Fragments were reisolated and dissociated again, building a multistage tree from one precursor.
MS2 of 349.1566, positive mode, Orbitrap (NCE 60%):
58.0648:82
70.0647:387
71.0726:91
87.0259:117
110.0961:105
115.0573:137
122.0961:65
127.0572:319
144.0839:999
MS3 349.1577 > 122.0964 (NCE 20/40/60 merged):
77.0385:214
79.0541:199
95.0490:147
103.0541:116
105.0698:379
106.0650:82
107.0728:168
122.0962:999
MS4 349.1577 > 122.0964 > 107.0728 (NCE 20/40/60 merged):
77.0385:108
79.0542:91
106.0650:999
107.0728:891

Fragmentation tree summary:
C18H25N2O3S+ -(C10H13NO3S)-> C8H12N+ -(CH3)-> C7H9N+
Q: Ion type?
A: [M+H]+
Q: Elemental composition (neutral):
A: C18H24N2O3S
Q: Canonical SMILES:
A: CCC1SC(CC)C(=O)N(CC(=O)Nc2cccc(C)c2C)C1=O
